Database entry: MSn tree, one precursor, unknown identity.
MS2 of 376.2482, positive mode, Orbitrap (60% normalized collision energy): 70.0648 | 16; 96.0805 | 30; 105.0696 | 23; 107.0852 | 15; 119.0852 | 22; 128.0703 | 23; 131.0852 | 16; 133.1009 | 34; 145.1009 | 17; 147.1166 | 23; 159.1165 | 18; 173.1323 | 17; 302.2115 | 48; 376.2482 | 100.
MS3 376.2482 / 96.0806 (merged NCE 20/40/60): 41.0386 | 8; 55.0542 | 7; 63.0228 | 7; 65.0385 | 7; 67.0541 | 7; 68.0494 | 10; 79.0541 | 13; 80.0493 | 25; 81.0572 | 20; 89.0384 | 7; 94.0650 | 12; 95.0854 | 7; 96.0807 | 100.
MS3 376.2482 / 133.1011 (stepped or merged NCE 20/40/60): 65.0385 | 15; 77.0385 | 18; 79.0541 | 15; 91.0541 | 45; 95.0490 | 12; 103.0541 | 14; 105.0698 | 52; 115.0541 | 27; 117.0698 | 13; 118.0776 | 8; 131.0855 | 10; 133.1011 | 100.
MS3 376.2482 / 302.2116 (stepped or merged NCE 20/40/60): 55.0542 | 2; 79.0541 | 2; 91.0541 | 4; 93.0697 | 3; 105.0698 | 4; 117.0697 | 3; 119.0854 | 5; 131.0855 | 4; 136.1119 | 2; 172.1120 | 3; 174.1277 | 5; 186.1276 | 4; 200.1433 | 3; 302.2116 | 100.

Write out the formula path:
C22H34NO4+, minus C16H24O4 gives C6H10N+
C22H34NO4+, minus C12H21NO4 gives C10H13+
C22H34NO4+, minus C3H6O2 gives C19H28NO2+
Precursor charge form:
[M+H]+
Predicted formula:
C22H33NO4
Pathway, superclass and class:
Alkaloids; Ornithine alkaloids; Stemona alkaloids
Resolved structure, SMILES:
C1C(C)C(=O)OC1C1CC2C3C(C)C(=O)OC3C(CC)C3CCCCN1C32
